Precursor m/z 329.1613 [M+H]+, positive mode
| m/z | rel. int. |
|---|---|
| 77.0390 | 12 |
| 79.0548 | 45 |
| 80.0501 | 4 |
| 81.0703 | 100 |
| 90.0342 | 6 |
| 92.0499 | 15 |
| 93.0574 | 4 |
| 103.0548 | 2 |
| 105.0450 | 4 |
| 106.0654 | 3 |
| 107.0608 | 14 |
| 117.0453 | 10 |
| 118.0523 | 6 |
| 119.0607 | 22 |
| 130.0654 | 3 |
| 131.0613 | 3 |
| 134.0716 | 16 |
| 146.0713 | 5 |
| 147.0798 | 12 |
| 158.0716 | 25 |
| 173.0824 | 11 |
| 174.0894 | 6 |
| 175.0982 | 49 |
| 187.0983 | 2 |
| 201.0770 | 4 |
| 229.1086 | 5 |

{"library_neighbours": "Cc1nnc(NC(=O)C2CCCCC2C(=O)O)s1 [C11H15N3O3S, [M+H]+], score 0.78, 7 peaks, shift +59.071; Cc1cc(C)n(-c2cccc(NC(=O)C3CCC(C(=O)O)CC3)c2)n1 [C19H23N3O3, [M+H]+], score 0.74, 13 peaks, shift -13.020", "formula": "C17H20N4O3", "fragments": "175.0982 C9H11N4+, 158.0716 C9H8N3+, 92.0499 C6H6N+, 81.0703 C6H9+, 79.0548 C6H7+", "smiles": "Cc1nc(-c2cccc(NC(=O)C3CCC(C(=O)O)CC3)c2)n[nH]1", "instrument": "Bruker timsTOF Pro 2", "collision_energy": "60 eV", "ccs": "193.3"}
